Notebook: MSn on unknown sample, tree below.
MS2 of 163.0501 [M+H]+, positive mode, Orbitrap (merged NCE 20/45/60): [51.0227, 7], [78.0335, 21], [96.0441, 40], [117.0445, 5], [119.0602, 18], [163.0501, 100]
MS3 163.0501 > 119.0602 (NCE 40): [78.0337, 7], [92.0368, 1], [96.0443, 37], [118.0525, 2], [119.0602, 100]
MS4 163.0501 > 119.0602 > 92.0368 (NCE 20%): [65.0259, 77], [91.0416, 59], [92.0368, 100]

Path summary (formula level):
C8H7N2O2+ -(CO2)-> C7H7N2+ -(C2H3)-> C5H4N2+
Proposed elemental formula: C8H6N2O2. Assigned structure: O=C(O)c1cccc2nccn12.
